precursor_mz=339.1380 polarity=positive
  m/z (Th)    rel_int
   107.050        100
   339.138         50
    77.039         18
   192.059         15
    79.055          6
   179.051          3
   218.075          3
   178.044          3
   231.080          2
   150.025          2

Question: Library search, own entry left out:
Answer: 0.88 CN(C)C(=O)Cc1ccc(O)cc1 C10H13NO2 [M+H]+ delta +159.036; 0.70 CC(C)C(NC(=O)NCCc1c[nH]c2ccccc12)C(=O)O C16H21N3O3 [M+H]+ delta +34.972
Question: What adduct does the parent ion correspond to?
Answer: [M+H]+
Question: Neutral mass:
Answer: 338.1300
Question: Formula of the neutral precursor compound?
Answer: C16H22N2O4S
Question: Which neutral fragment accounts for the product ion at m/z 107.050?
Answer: C9H16N2O3S
Question: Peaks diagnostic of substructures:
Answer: 77.039 = phenyl
Question: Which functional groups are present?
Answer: amide, sulfone, phenol, tertiary amine, benzene ring, piperazine
Question: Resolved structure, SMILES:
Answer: O=C(C1CCS(=O)(=O)C1)N1CCN(Cc2cccc(O)c2)CC1
Question: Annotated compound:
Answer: 3-{4-[(3-hydroxyphenyl)methyl]piperazine-1-carbonyl}-1lambda6-thiolane-1,1-dione
Question: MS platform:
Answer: Bruker timsTOF Pro 2
Question: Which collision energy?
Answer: 20/40/60 eV combined
Question: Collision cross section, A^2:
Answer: 170.0
